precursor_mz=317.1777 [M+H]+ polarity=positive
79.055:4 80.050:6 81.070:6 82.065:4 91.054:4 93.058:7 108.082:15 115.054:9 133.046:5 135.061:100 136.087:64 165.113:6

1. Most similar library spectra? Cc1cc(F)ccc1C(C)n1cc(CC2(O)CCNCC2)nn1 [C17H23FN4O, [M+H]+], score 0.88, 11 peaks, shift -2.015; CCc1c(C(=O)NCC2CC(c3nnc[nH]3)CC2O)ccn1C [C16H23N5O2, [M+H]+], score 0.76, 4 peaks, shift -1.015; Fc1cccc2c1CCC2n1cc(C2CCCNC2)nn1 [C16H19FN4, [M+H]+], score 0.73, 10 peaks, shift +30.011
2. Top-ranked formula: C17H21FN4O
3. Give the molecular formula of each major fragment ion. 165.113 C8H13N4+, 136.087 C7H10N3+, 135.061 C9H8F+, 133.046 C9H6F+, 115.054 C9H7+, 91.054 C7H7+, 81.070 C6H9+, 80.050 C5H6N+
4. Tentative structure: OC1(Cc2cn(C3CCc4c(F)cccc43)nn2)CCNCC1
5. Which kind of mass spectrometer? Bruker timsTOF Pro 2
6. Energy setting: 40 eV
7. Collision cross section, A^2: 183.8
